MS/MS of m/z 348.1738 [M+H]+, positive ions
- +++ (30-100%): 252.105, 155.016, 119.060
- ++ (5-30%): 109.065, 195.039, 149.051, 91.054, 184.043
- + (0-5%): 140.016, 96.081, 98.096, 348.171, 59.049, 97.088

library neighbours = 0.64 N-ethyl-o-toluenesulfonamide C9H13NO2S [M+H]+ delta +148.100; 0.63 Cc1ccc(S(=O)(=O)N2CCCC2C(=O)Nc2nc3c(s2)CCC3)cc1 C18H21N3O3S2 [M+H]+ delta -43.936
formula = C18H25N3O2S
fragments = 252.105 C13H18NO2S+, 184.043 C8H10NO2S+, 155.016 C7H7O2S+, 149.051 C5H11NO2S+, 140.016 C6H6NOS+, 119.060 C7H7N2+, 96.081 C6H10N+, 91.054 C7H7+
groups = sulfonamide, benzene ring, piperidine, imidazole
smiles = CCc1nccn1CC1CCN(S(=O)(=O)c2ccc(C)cc2)CC1
instrument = Orbitrap ID-X
collision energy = NCE 45%
